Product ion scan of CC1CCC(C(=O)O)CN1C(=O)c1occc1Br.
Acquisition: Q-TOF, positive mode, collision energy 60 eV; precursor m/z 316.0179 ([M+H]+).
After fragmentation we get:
Dominant (>30%): 116.9339 172.9236 | Intermediate (5-30%): 79.0547 128.9340 144.9286 | Minor (<5%): 77.0396 81.0703
